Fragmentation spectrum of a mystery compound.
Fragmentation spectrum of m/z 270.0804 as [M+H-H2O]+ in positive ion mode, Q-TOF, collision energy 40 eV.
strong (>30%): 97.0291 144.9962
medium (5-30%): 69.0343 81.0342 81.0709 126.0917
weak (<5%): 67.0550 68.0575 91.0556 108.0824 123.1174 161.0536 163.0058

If [M+H-H2O]+ is correct, the neutral compound is 270.0804 + 17.0033 = 287.0837 Da.
Accurate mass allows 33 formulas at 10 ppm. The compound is C12H17NO5S (+3.3 ppm, 5 rings plus double bonds).
So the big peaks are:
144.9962 C5H5O3S+, loss of C7H11NO
126.0917 C7H12NO+, loss of C5H4O3S
97.0291 C5H5O2+, loss of C7H11NO2S
81.0342 C5H5O+, loss of C7H11NO3S
69.0343 C4H5O+, loss of C8H11NO3S
Substructure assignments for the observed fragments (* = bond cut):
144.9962 *S(=O)(=O)c1ccc(C)o1
126.0917 *NC1CCC(CC(*)=O)C1
81.0342 *c1ccc(C)o1
We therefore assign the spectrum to Cc1ccc(S(=O)(=O)NC2CCC(CC(=O)O)C2)o1, a compound of formula C12H17NO5S.
